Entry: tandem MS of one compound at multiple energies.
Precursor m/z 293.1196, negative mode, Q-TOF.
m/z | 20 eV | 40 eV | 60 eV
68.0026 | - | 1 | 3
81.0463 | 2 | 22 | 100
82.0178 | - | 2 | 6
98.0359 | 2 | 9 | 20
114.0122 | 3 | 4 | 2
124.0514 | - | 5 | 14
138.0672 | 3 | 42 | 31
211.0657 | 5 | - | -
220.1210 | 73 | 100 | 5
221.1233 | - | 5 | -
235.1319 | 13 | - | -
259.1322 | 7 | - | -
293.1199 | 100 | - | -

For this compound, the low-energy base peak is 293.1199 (C12H17N6OS-) and the high-energy base peak is 81.0463 (C4H5N2-).
What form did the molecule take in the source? [M-H]-
Assign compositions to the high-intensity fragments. 81.0463 C4H5N2-
State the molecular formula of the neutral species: C12H18N6OS
Structure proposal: Cc1cnn(CC(C)NCC(=O)Nc2nnc(C)s2)c1
Name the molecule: N-(5-methyl-1,3,4-thiadiazol-2-yl)-2-{[1-(4-methyl-1H-pyrazol-1-yl)propan-2-yl]amino}acetamide
